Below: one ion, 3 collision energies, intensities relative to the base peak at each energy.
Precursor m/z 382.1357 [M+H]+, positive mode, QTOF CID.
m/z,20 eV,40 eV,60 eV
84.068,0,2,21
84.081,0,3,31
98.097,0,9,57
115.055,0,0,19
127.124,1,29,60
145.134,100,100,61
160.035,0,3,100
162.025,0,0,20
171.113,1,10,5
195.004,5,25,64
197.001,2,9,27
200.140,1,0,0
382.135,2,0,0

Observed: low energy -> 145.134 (C7H17N2O+) base peak; high energy -> 160.035 (C10H8S+) base peak.
- Chemical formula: C18H24ClN3O2S
- Propose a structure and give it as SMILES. C(=O)(NCc1sc2ccc(Cl)cc2c1C)N1CCN(CC(C)O)CC1
